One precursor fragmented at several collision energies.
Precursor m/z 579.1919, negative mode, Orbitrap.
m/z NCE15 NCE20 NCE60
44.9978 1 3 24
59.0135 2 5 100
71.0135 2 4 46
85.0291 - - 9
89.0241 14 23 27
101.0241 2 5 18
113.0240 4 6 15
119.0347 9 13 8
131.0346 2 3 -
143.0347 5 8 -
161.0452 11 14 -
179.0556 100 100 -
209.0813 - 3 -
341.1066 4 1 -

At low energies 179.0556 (C6H11O6-) dominates the spectrum; 59.0135 (C2H3O2-) does so at high energies.
Question: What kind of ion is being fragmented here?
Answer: [M+HCOO]-
Question: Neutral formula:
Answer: C23H34O14
Question: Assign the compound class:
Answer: Organooxygen compounds / Carbohydrates and carbohydrate conjugates
Question: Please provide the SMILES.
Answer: COc1cc(C=CCOC2OC(CO)C(O)C(O)C2O)cc(OC)c1OC1OC(CO)C(O)C(O)C1O
Question: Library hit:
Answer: Isosyringinoside
